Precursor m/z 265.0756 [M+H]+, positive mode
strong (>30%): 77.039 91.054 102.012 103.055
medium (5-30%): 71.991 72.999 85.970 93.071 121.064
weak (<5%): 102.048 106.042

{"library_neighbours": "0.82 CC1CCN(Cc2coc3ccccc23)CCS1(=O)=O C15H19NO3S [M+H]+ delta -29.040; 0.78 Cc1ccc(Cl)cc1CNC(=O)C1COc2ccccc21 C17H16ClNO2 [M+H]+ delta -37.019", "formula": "C11H12N4O2S", "smiles": "N(C(=O)NCCc1cccc(O)c1)c1cnns1", "name": "1-[2-(3-hydroxyphenyl)ethyl]-3-(1,2,3-thiadiazol-5-yl)urea", "instrument": "Bruker timsTOF Pro 2", "collision_energy": "60 eV", "ccs": "154.6"}
